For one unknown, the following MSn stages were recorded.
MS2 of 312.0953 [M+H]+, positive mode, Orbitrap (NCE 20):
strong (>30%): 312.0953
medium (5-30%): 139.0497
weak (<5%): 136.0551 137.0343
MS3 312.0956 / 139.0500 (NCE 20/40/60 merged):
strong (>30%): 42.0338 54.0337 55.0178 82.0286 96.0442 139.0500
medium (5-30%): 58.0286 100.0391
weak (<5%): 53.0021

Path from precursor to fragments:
C14H13F3N3O2+, minus C8H6F3N gives C6H7N2O2+
Neutral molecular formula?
C14H12F3N3O2
Annotation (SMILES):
COc1ncc(C(=O)NCc2ccccc2C(F)(F)F)cn1
Can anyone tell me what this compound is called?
2-METHOXY-N-{[2-(TRIFLUOROMETHYL)PHENYL]METHYL}PYRIMIDINE-5-CARBOXAMIDE
